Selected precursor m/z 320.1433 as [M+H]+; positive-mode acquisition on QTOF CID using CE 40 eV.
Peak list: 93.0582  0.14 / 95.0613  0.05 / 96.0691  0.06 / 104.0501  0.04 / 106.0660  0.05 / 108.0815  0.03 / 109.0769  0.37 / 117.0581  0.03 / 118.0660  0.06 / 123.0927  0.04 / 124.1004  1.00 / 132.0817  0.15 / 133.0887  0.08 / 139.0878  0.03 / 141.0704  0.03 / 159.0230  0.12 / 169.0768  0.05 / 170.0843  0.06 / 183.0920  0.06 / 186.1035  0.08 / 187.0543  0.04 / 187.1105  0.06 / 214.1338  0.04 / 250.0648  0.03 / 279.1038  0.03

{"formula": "C16H21N3O2S", "smiles": "C=CCN(c1ccccc1)S(=O)(=O)c1c(C)nn(CC)c1C"}
